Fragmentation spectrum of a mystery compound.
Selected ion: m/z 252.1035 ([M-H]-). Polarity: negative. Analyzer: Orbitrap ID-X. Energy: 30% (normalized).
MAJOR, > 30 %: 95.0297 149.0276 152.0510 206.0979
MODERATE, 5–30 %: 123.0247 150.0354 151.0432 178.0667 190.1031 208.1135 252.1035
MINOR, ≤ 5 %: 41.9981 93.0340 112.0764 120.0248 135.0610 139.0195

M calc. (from [M-H]-): 252.1035 + 1.0073 = 253.1108 Da
With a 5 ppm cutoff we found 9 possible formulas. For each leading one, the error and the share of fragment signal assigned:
C7H17FN5O2P +1.5 ppm, 28%
C11H18F3NS -1.7 ppm, 16%
C13H16FNO3 -2.5 ppm, 100%
C6H13F2N7O2 +3.5 ppm, 66%
C8H19N3O4S +4.5 ppm, 47%
C13H16FNO3 accounts for m/z 190.1031 as C12H13FN-, something the runner-up C6H13F2N7O2 cannot do.
C13H16FNO3 was retained as the molecular formula: -2.5 ppm, RDBE 6, best fragment agreement.
Diagnostic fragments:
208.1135 C12H15FNO-, loss of carbon dioxide (CO2)
206.0979 C12H13FNO-, loss of formic acid (or H2O + CO) (CH2O2)
190.1031 C12H13FN-, loss of CH2O3
123.0247 C7H4FO-, loss of C6H11NO2
95.0297 C6H4F-, loss of C7H11NO3
Each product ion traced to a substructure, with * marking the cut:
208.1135 *CN(C(=O)c1ccc(F)cc1)C(C)CC
206.0979 *CN(C(=O)c1ccc(F)cc1)C(C)CC
123.0247 *C(=O)c1ccc(F)cc1
95.0297 *c1ccc(F)cc1
Note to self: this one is CCC(C)N(CC(=O)O)C(=O)c1ccc(F)cc1, C13H16FNO3.
A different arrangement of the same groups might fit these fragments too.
